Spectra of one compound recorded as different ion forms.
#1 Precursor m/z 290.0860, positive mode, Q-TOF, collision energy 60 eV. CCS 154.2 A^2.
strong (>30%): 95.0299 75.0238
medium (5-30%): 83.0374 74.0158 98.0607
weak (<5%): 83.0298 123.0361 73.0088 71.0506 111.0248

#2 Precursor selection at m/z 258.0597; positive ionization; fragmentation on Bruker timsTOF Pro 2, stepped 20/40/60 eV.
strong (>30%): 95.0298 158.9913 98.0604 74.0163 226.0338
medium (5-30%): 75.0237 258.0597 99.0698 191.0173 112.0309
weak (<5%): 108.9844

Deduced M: 289.0787 from 290.0860 as [M+H]+, 289.0786 from 258.0597 as [M+H-CH3OH]+.
Assigned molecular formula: C12H16FNO4S. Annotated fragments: from the [M+H]+ precursor, 123.0361 C3H9NO2S+; 98.0607 C5H8NO+; 95.0299 C6H4F+; 83.0374 C4H5NO+. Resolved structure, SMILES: c1ccc(F)c(S(=O)(=O)N2CC(OC)C(OC)C2)c1.
